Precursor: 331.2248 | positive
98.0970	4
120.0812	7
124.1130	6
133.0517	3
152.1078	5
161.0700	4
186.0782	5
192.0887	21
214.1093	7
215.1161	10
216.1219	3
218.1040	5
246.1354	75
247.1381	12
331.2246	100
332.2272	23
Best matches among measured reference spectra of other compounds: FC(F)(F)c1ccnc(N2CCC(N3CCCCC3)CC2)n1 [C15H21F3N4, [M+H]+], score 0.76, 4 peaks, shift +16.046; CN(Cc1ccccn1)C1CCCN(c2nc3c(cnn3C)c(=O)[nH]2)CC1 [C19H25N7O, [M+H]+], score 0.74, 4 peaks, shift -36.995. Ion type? [M+H]+. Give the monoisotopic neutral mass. 330.2168. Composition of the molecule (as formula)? C17H26N6O. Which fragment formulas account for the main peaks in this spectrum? 246.1354 C12H16N5O+; 218.1040 C10H12N5O+; 214.1093 C11H12N5+; 192.0887 C8H10N5O+; 186.0782 C9H8N5+; 124.1130 C8H14N+; 120.0812 C8H10N+; 98.0970 C6H12N+. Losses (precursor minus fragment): C5H11N (piperidine) to 246.1354. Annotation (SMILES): COCc1cc(N2CCCC2CN2CCCCC2)n2ncnc2n1. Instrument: Bruker timsTOF Pro 2. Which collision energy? 20/40/60 eV combined. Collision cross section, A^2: 181.0.
